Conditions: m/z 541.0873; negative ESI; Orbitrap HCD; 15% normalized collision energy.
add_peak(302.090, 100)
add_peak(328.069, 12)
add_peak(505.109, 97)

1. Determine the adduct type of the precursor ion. [M+Cl]-
2. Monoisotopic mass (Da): 506.1177
3. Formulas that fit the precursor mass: C24H16F6N4O2 (+0.3 ppm), C18H23N10O2PS2 (-1.1 ppm), C13H22ClF3N10O4S (-1.5 ppm), C20H25ClF2N4O5S (-4.6 ppm); 269 CHNOPSFCl formulas within 5 ppm
4. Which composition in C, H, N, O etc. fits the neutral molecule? C24H16F6N4O2
5. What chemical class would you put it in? Stilbenes
6. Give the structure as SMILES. N#Cc1ccc(CC(=NNC(=O)Nc2ccc(OC(F)(F)F)cc2)c2cccc(C(F)(F)F)c2)cc1
7. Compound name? Metaflumizone
